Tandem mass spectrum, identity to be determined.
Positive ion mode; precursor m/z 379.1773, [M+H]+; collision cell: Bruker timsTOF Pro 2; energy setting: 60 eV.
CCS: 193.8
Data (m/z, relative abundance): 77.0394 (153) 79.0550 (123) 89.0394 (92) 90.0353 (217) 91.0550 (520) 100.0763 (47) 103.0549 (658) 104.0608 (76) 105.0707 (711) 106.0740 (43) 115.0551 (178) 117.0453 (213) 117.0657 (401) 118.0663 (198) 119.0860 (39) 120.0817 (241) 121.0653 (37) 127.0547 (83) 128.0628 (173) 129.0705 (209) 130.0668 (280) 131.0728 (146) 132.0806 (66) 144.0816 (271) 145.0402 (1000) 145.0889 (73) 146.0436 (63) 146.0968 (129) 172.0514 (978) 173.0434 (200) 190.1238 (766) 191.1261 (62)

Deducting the [M+H]+ adduct from the precursor gives 379.1773 - 1.0073 = 378.1700 Da.
Mass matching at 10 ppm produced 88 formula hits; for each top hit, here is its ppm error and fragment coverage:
C14H22N10OS +0.4 ppm, 98%
C18H23FN4O4 -0.8 ppm, 99%
C21H22N4O3 +2.2 ppm, 97%
Parsimony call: C21H22N4O3 (+2.2 ppm, RDBE 13) beats C18H23FN4O4, which covers the fragments equally but needs more heteroatom kinds.
Product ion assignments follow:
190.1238 C12H16NO+, loss of C9H7N3O2
172.0514 C9H6N3O+, loss of C12H17NO2
145.0402 C8H5N2O+, loss of C13H18N2O2
130.0668 C9H8N+, loss of C12H15N3O3
105.0707 C8H9+, loss of C13H14N4O3
103.0549 C8H7+, loss of C13H16N4O3
91.0550 C7H7+, loss of C14H16N4O3; benzyl/tropylium
Hit: N-[2-(morpholin-4-yl)-1-phenylethyl]-4-oxo-1,4-dihydrocinnoline-3-carboxamide, C21H22N4O3, O=C(NC(CN1CCOCC1)c1ccccc1)c1n[nH]c2ccccc2c1=O
